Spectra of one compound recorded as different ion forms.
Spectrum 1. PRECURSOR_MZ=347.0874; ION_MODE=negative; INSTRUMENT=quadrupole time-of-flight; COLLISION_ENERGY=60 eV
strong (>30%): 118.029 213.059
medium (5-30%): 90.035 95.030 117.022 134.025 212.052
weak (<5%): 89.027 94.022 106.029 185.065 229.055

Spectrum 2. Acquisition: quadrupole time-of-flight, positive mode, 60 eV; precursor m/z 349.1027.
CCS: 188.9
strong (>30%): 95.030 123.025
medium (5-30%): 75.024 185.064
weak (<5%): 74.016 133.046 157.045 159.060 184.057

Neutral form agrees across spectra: 348.0947 from 347.0874 as [M-H]-; 348.0954 from 349.1027 as [M+H]+.
- Write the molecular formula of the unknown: C17H17FN2O3S
- Peak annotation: from the [M-H]- precursor, 212.052 C13H7FNO-, 118.029 C7H4NO-, 117.022 C7H3NO-, 95.030 C6H4F-, 90.035 C6H4N-
- Compound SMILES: CC1(NS(=O)(=O)c2ccc(NC(=O)c3ccc(F)cc3)cc2)CC1
